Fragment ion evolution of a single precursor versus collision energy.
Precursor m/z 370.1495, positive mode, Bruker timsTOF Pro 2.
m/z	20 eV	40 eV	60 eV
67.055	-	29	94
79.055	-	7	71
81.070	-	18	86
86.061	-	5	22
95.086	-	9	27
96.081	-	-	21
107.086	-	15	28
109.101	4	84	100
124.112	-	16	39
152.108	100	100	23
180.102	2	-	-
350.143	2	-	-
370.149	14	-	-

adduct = [M+H]+
formula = C16H18F3N5O2
smiles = Cn1cc(-c2noc(C3(C4CCCC4)CCNC3=O)n2)c(C(F)(F)F)n1
